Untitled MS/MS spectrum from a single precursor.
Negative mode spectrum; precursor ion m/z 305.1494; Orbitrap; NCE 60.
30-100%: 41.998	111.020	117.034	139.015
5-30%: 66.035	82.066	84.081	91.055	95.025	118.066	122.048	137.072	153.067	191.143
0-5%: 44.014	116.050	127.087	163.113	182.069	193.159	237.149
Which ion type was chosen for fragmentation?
[M-H]-
What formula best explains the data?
C16H22N2O4
Canonical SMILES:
c1cccc(CC2(O)NC(=O)C(CC(C)C)(OC)NC2=O)c1
Common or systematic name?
Diatretol
Which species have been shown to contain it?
Lepista sordida, Clitocybe diatreta
